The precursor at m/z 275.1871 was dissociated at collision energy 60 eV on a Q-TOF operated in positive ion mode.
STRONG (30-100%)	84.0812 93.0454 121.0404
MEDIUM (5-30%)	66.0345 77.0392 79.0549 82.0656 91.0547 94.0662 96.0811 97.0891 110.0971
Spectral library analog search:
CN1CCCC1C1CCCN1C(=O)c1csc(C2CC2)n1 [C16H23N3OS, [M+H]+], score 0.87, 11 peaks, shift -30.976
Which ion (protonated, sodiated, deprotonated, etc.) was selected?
[M+H]+
Formula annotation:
C15H22N4O
Main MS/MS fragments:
121.0404 C6H5N2O+; 93.0454 C5H5N2+; 84.0812 C5H10N+
Proposed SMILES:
Cc1ncncc1C(=O)N1CCCC1C1CCCN1C
